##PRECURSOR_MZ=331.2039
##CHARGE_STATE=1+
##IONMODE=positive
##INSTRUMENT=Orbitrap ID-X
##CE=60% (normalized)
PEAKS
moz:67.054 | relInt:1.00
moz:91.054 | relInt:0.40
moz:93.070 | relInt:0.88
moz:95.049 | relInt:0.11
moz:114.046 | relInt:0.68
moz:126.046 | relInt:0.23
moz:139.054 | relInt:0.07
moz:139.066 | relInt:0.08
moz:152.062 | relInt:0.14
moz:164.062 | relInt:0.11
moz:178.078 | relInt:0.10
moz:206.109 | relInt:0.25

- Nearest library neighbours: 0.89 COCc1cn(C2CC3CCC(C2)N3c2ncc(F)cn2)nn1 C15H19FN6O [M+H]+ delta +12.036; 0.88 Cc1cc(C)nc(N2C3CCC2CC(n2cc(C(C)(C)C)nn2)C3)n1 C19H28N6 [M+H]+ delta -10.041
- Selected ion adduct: [M+H]+
- Formula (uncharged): C17H23FN6
- Detected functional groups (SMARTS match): piperidine; pyrrolidine; pyrimidine; aryl fluoride
- Structure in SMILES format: CC(C)(C)c1cn(C2CC3CCC(C2)N3c2ncncc2F)nn1
